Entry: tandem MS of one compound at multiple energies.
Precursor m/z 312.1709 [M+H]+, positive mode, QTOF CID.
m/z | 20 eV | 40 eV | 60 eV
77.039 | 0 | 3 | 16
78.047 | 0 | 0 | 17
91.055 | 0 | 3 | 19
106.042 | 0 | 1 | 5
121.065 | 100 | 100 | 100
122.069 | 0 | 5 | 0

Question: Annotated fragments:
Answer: 121.065 C8H9O+; 91.055 C7H7+; 78.047 C6H6+; 77.039 C6H5+
Question: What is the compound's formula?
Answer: C18H21N3O2
Question: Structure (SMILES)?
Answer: COc1ccc(Cn2nccc2NC(=O)CC2C=CCC2)cc1
